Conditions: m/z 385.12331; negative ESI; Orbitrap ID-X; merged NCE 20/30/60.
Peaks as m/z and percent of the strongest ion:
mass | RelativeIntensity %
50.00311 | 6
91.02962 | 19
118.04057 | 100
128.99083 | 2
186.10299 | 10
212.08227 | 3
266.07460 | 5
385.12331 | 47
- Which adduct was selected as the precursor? [M-H]-
- Formula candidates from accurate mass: C11H21F6N4O2P (-0.1 ppm), C20H19F5O2 (+0.2 ppm), C13H28ClN4O3PS (-0.6 ppm), C20H20ClFN4O (-1.0 ppm), C8H23ClF3N8O2P (-4.2 ppm); 68 CHNOPSFCl formulas within 5 ppm
- MolecularFormula: C20H20ClFN4O
- What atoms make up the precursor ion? C20H19ClFN4O-
- Annotated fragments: 212.08227 C12H10N3O-, 186.10299 C11H12N3-, 118.04057 C6H4N3-, 91.02962 C5H3N2-, 50.00311 C3N-
- Assigned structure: CC(NC(=O)C1CCN(c2ccc(C#N)cn2)CC1)c1ccc(Cl)c(F)c1
